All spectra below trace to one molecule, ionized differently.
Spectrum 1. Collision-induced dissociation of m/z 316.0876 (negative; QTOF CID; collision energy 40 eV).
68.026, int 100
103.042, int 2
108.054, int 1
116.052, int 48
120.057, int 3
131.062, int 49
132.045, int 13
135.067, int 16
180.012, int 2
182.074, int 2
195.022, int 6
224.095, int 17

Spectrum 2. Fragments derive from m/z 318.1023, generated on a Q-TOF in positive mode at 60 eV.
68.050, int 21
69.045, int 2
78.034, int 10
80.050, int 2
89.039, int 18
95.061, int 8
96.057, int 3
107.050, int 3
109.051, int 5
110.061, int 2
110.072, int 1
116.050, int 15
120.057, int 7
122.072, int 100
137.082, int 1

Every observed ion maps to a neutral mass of 317.0949 from 316.0876 as [M-H]-, 317.0950 from 318.1023 as [M+H]+.
Q: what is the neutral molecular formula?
C14H15N5O2S
Note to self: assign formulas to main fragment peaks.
from the [M+H]+ precursor, 122.072 C6H8N3+; 116.050 C8H6N+; 95.061 C5H7N2+; 89.039 C7H5+; 68.050 C4H6N+
Structure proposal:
Cc1cccc(S(=O)(=O)NC2CCCn3ncnc32)c1C#N
